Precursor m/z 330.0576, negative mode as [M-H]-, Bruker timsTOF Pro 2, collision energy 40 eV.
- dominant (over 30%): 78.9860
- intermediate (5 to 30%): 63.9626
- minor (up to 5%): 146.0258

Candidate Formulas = C14H18ClNO4S (+1.1 ppm), C15H14ClN5S (-2.9 ppm), C14H12F3NO5 (-5.7 ppm); 81 CHNOPSFCl formulas within 10 ppm
Formula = C14H18ClNO4S
Precursor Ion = C14H17ClNO4S-
Fragments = 78.9860 CH3O2S-, 63.9626 O2S-
Smiles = COc1cc(Cl)ccc1C(=O)NCC1(CS(C)(=O)=O)CC1
